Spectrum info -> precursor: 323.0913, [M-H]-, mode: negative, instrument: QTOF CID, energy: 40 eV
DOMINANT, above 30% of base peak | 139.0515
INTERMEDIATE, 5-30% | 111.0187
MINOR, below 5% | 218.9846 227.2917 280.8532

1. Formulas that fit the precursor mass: C14H17ClN4O3 (-1.1 ppm), C9H17ClF4N4O2 (+3.0 ppm), C14H20Cl2F2N2 (+4.4 ppm); 69 CHNOPSFCl formulas within 10 ppm
2. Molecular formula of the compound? C14H17ClN4O3
3. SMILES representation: CCOC(=O)c1cn(CCNC(=O)c2cc(Cl)cn2C)cn1
4. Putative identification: ethyl 1-{2-[(4-chloro-1-methyl-1H-pyrrol-2-yl)formamido]ethyl}-1H-imidazole-4-carboxylate
